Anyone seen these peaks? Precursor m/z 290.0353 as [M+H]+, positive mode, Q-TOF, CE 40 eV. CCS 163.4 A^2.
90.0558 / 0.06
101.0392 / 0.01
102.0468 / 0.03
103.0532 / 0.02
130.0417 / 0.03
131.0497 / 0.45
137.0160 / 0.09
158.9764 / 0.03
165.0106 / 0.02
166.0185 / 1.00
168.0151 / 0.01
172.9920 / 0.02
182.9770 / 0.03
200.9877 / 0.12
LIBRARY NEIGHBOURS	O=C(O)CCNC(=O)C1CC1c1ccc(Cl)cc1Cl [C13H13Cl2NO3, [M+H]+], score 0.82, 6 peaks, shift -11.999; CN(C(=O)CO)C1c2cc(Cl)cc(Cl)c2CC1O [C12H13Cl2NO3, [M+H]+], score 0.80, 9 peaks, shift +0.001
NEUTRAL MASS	289.0272
FORMULA	C12H13Cl2NO3
SMILES	CN(CC(=O)O)C1c2cc(Cl)cc(Cl)c2CC1O
NAME	2-[(4,6-dichloro-2-hydroxy-2,3-dihydro-1H-inden-1-yl)(methyl)amino]acetic acid
